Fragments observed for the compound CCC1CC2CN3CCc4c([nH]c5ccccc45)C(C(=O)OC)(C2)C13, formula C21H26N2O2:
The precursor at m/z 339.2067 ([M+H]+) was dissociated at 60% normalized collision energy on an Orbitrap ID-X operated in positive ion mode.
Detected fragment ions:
"mz","Abund","Ion"
"44.050","19","C2H6N+"
"79.054","11",""
"91.054","16","C7H7+"
"93.070","19","C7H9+"
"117.070","7","C9H9+"
"119.086","25","C9H11+"
"121.101","8","C9H13+"
"122.097","29","C8H12N+"
"130.065","20","C9H8N+"
"144.081","100","C10H10N+"
"146.073","8","C10H10O+"
"159.092","8","C10H11N2+"
"168.081","9","C12H10N+"
"170.097","18","C12H12N+"
"180.081","7","C13H10N+"
"198.092","8","C13H12NO+"
"209.108","17","C14H13N2+"
"236.144","9","C17H18N+"
"237.103","8","C15H13N2O+"
"339.207","24","C21H27N2O2+"
